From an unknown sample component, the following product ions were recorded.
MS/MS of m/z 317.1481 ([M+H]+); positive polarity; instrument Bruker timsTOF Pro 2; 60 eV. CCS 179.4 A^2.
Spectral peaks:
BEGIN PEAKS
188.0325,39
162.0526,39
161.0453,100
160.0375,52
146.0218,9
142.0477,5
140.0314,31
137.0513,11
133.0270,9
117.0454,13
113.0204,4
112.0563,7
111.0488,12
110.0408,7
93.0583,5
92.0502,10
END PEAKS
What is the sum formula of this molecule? C15H19F3N2O2. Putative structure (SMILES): CC1(C)CC(NC(=O)Cc2cnccc2C(F)(F)F)CCO1.
